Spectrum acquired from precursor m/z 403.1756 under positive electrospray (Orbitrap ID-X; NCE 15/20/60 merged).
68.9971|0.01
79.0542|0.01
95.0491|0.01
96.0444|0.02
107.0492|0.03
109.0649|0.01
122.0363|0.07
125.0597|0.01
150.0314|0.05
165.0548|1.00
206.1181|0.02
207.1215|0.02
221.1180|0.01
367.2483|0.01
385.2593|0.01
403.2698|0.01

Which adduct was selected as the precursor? [M+H]+
What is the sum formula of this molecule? C22H26O7
Top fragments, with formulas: 165.0548 C9H9O3+; 150.0314 C8H6O3+; 122.0363 C7H6O2+; 107.0492 C7H7O+
Precursor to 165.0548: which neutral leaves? C13H18O4
Compound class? Azaphilones
Functional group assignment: ester; ketone; phenol; alcohol; methoxy; benzene ring
Candidate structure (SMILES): CCCC1=CC2=C(CO1)C(=O)C(C)(OC(=O)c1c(C)cc(OC)cc1O)C(O)C2
